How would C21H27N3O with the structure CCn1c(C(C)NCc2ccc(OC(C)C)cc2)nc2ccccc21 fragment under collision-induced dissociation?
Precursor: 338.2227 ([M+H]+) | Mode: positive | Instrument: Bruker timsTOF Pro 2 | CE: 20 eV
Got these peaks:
strong (>30%): 107.0498 147.0923 149.0969
medium (5-30%): 173.1081 338.2236
CCS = 177.9
